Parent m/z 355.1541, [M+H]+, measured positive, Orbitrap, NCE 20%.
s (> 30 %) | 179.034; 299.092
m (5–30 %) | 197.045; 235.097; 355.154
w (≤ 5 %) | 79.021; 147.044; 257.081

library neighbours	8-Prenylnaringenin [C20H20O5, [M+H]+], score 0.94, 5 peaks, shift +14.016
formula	C21H22O5
precursor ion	C21H23O5+
class	Flavans
smiles	COc1cc(O)c(CC=C(C)C)c2c1C(=O)CC(c1ccc(O)cc1)O2
name	Isoxanthohumol(Sophora)
reported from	Humulus lupulus, Sophora flavescens, among others
